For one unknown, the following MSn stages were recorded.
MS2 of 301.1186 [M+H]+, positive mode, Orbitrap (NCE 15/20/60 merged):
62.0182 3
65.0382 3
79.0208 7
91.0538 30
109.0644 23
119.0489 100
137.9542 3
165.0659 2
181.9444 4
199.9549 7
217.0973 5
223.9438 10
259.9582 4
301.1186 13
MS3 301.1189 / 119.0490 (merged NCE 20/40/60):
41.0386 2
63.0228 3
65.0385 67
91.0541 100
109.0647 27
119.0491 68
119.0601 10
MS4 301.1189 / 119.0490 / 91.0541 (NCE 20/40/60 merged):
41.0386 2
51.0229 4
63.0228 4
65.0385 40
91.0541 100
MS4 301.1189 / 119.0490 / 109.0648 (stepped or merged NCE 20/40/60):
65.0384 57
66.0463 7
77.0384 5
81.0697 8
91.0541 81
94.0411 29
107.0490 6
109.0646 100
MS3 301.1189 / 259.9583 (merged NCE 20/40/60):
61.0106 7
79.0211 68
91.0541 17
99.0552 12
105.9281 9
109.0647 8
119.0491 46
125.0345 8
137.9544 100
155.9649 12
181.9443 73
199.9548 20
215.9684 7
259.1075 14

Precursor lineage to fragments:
C16H17N2O4+, minus C8H10N2O3 gives C8H7O+, minus CO gives C7H7+
{"formula": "C16H16N2O4", "smiles": "CC(=NNC(=O)c1cccc(C)c1)c1c(O)cc(C)oc1=O"}
